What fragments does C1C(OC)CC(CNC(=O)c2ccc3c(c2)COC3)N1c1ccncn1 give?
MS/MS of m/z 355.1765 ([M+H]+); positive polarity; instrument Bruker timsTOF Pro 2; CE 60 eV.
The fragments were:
91.0550 999 C7H7+
119.0499 783 C8H7O+
147.0449 296 C9H7O2+
160.0878 192 C9H10N3+
137.0588 160
108.0560 115 C5H6N3+
80.0377 71 C4H4N2+
133.0766 68 C8H9N2+
82.0662 66 C5H8N+
110.0485 65
